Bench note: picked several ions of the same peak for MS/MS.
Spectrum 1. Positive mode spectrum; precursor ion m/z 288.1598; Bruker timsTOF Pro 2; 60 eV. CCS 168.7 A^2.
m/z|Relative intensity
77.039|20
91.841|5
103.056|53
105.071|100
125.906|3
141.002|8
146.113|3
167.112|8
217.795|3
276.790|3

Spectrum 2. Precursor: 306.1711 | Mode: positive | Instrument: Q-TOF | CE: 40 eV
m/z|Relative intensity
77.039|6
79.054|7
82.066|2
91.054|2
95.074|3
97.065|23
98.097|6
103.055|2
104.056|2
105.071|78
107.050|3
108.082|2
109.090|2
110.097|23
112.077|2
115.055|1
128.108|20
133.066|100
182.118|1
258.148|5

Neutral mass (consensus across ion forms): 305.1631 from 288.1598 as [M+H-H2O]+, 305.1638 from 306.1711 as [M+H]+
{"formula": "C17H23NO4", "fragments": "from the [M+H]+ precursor, 133.066 C9H9O+; 128.108 C7H14NO+; 110.097 C7H12N+; 105.071 C8H9+; 97.065 C6H9O+", "name": "N-[(4-hydroxyoxan-4-yl)methyl]-N-methyl-3,4-dihydro-2H-1-benzopyran-3-carboxamide", "smiles": "CN(CC1(O)CCOCC1)C(=O)C1COc2ccccc2C1"}
